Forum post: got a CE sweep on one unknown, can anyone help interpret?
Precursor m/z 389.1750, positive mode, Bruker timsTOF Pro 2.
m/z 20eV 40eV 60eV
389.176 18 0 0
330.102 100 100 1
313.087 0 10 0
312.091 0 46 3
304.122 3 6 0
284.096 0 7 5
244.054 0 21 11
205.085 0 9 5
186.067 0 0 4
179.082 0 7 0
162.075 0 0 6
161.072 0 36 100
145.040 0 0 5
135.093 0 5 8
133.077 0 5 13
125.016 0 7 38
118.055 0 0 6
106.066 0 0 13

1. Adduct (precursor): [M+H]+
2. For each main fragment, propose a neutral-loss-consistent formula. 330.102 C17H17ClN3O2+; 313.087 C16H14ClN4O+; 312.091 C17H15ClN3O+; 125.016 C7H6Cl+; 106.066 C7H8N+
3. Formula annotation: C20H25ClN4O2
4. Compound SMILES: CC(C)NC(=O)c1cnn2c1CC(CNC(=O)Cc1cccc(Cl)c1)CC2
